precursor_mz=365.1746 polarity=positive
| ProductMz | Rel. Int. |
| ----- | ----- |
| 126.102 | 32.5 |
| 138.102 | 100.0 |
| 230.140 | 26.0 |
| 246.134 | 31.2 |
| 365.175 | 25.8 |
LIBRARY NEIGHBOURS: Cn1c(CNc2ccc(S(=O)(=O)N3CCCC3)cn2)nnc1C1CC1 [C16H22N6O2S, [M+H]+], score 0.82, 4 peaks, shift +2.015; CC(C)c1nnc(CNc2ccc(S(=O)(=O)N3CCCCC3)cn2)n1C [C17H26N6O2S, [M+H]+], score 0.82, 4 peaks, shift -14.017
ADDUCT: [M+H]+
FORMULA: C16H24N6O2S
SMILES: CC(C)c1nnc(CNc2ccc(S(=O)(=O)N3CCCC3)cn2)n1C
INSTRUMENT: Orbitrap ID-X
COLLISION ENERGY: 30% (normalized)
